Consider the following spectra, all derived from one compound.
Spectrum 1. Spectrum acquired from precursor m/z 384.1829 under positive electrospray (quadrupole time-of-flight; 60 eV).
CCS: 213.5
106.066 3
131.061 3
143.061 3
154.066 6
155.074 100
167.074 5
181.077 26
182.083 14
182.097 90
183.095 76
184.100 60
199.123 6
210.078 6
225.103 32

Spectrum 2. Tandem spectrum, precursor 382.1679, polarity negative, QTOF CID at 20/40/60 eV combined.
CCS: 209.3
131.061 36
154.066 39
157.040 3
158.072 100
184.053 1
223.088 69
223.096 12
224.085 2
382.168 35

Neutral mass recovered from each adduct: 383.1756 from 384.1829 as [M+H]+, 383.1752 from 382.1679 as [M-H]-.
1. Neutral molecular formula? C23H21N5O
2. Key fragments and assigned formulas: from the [M-H]- precursor, 223.088 C14H11N2O-, 158.072 C9H8N3-, 154.066 C11H8N-, 131.061 C8H7N2-
3. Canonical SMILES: CC(NC(=O)Nc1cnn(-c2ccccc2)c1)c1ccc(-c2ccncc2)cc1
